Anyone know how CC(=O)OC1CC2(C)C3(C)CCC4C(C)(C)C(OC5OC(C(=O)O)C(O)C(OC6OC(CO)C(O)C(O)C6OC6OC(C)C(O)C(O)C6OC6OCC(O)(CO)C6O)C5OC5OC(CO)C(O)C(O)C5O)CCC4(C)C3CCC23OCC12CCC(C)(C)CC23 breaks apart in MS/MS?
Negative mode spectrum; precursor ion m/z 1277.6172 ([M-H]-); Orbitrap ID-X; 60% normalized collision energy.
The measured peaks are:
Strong, over 30% at m/z 71.0135 73.0292 85.0292 87.0084 87.0448 95.0135 99.0085 113.0242 115.0398 131.0346 143.0347.
